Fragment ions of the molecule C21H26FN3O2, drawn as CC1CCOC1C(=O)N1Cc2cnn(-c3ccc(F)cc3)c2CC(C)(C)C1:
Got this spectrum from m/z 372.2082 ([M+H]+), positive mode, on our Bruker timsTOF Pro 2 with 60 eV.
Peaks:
m/z,相対強度 [%],帰属
189.083,60,C11H10FN2+
188.074,17,C11H9FN2+
187.068,14,C11H8FN2+
174.059,60,C10H7FN2+
172.056,40,C11H7FN+
169.076,18,C11H9N2+
162.072,100,
161.063,23,
148.056,38,
146.045,16,
145.045,16,
137.076,15,
135.052,34,
115.054,22,
109.045,14,C7H6F+
85.065,70,C5H9O+
